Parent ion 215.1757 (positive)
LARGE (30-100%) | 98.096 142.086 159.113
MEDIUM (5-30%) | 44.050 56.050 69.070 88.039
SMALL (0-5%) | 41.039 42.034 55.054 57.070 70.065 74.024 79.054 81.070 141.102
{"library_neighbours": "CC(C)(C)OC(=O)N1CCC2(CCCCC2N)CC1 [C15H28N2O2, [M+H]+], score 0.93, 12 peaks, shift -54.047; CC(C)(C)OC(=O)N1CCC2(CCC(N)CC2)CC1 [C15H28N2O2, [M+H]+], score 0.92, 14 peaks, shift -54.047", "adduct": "[M+H]+", "formula": "C11H22N2O2", "diagnostic_ions": "57.070 = butyl cation", "smiles": "CC(C)(C)OC(=O)N1CCC(CN)CC1", "instrument": "Orbitrap ID-X", "collision_energy": "stepped or merged NCE 15/20/60"}
